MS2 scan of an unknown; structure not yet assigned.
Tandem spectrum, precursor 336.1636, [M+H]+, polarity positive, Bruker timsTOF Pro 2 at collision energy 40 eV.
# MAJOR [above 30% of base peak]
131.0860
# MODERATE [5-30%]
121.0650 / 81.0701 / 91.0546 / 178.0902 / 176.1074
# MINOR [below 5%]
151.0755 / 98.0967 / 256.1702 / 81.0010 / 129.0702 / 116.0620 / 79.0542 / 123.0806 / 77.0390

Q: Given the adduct [M+H]+, what is the neutral mass? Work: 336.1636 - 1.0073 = 335.1563 Da.
35 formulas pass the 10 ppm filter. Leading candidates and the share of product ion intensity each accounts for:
C16H19F2N5O +1.7 ppm, 100%
C13H20F3N5O2 -1.7 ppm, 99%
C18H25NO3S +2.4 ppm, 100%
C14H24F2N3O2P -3.3 ppm, 99%
C18H25NO3S or C16H19F2N5O? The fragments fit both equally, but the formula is C18H25NO3S (+2.4 ppm, RDBE 7).
My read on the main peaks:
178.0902 C7H16NO2S+, loss of C11H10O
131.0860 C10H11+, loss of C8H15NO3S
121.0650 C8H9O+, loss of C10H17NO2S
91.0546 C7H7+, loss of C11H19NO3S; benzyl/tropylium
81.0701 C6H9+, loss of C12H17NO3S
Best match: N-(3-methanesulfonylcyclohexyl)-1,2,3,4-tetrahydronaphthalene-1-carboxamide (C18H25NO3S), SMILES CS(=O)(=O)C1CCCC(NC(=O)C2CCCc3ccccc32)C1
